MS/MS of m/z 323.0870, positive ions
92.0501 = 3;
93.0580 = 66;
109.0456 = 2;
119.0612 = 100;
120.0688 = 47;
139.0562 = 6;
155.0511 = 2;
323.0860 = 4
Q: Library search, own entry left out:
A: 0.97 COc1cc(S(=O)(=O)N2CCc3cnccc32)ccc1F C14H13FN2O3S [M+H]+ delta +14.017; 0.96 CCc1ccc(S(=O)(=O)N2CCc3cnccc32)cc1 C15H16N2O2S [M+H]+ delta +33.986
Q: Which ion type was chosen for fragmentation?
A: [M+H]+
Q: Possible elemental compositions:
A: C15H15FN2O3S (+3.0 ppm), C13H12F2N6S (-4.7 ppm), C18H14N2O2S (+6.6 ppm), C10H10N8O5 (+7.2 ppm), C13H15ClN6S (+9.3 ppm); 88 CHNOPSFCl formulas within 10 ppm
Q: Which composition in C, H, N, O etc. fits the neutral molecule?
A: C15H15FN2O3S
Q: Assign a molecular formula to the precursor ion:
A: C15H16FN2O3S+
Q: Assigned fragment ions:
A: 139.0562 C8H8FO+; 120.0688 C7H8N2+
Q: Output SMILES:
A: n1ccc2c(c1)CCN2S(=O)(=O)c1ccc(OC)c(F)c1C
Q: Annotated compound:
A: 1-(3-fluoro-4-methoxy-2-methylbenzenesulfonyl)-1H,2H,3H-pyrrolo[3,2-c]pyridine
Q: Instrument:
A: Bruker timsTOF Pro 2
Q: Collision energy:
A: 40 eV
Q: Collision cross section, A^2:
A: 170.9
